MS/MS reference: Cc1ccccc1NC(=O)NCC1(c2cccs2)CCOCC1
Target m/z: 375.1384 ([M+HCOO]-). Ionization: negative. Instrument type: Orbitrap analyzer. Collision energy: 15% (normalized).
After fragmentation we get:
44.998[100%];106.066[13%] C7H8N-;329.133[63%] C18H21N2O2S-;375.139[4%]
